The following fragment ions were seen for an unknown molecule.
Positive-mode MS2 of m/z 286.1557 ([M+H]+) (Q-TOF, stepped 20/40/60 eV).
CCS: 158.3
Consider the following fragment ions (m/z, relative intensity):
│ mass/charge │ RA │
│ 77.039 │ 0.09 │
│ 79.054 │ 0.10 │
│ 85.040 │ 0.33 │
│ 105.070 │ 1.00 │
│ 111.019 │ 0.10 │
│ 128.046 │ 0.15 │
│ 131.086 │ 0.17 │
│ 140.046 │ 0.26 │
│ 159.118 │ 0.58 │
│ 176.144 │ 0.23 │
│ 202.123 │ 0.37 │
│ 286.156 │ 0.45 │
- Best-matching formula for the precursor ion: C16H20N3O2+
- Fragment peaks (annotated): 202.123 C13H16NO+; 176.144 C12H18N+; 159.118 C12H15+; 140.046 C5H6N3O2+; 131.086 C10H11+; 128.046 C4H6N3O2+; 105.070 C8H9+; 85.040 C3H5N2O+
- Any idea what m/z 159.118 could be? C12H15+
- Substructure-indicative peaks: 77.039 = phenyl
- Neutral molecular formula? C16H19N3O2
- What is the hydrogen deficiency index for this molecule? 9
- Groups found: urea, benzene ring, pyrrolidine
- SMILES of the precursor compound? C1(Cc2ccc(C)cc2)CCCN1C(=O)Nc1ccon1
